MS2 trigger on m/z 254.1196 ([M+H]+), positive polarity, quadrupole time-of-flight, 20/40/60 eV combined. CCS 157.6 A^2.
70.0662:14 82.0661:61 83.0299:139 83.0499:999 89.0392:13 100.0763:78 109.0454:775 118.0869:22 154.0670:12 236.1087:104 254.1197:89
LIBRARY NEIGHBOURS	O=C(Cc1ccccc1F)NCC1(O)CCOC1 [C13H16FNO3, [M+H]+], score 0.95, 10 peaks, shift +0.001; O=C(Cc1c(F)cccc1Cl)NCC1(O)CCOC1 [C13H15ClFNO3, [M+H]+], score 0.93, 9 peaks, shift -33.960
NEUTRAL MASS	253.1114
FORMULA	C13H16FNO3
FRAGMENTS	236.1087 C13H15FNO2+; 109.0454 C7H6F+; 100.0763 C5H10NO+; 83.0499 C5H7O+; 82.0661 C5H8N+
DIAGNOSTIC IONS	109.0454 = fluorobenzyl
SMILES	Fc1cccc(CC(=O)NCC2(O)CCOC2)c1
